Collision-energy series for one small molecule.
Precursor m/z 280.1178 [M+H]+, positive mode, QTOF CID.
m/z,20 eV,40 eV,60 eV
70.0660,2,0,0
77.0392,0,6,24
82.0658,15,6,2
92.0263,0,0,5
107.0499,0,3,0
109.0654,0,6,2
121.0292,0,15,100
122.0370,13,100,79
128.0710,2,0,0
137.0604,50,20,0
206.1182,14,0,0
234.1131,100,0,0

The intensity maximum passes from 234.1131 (C13H16NO3+) at low energy to 121.0292 (C7H5O2+) at high energy.
FRAGMENTS: 234.1131 C13H16NO3+, 206.1182 C12H16NO2+, 137.0604 C8H9O2+, 122.0370 C7H6O2+, 121.0292 C7H5O2+, 82.0658 C5H8N+, 77.0392 C6H5+
FORMULA: C14H17NO5
SMILES: COc1ccccc1OCC(=O)NC1(C(=O)O)CCC1
